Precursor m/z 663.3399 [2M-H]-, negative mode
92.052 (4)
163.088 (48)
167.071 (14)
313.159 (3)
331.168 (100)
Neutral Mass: 332.1736
Formula: C18H24N2O4
Groups: carboxylic acid; amide; benzene ring
Smiles: CCNC(=O)c1ccc(NC(=O)CC2(C(=O)O)CCCCC2)cc1
Instrument: Bruker timsTOF Pro 2
Collision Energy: 20/40/60 eV combined
Ccs: 252.8
